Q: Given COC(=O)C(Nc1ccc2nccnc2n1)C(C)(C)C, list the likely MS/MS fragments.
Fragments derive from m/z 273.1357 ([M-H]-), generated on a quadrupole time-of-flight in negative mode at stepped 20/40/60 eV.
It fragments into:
- 130.0412,175
- 156.0439,111
- 184.0399,29
- 185.0471,123
- 213.1144,30
- 216.0652,302
- 226.0860,25
- 241.1093,999
- 273.1355,324
CCS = 165.3
